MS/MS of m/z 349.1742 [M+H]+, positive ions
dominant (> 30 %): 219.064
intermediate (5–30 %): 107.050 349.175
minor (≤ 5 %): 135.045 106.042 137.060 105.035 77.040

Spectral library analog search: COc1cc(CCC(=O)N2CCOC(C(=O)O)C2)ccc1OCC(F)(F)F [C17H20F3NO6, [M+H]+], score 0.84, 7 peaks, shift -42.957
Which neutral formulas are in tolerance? C13H25ClN6O3 (-2.1 ppm), C16H23F3N2O3 (+2.4 ppm), C16H26ClF5 (+7.5 ppm); 56 CHNOPSFCl formulas within 10 ppm
Chemical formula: C16H23F3N2O3
Which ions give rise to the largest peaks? 219.064 C10H10F3O2+
What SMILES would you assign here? COc1cc(CNCC2CN(C)CCO2)ccc1OCC(F)(F)F
Which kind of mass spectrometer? Bruker timsTOF Pro 2
Which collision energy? stepped 20/40/60 eV
CCS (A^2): 176.0
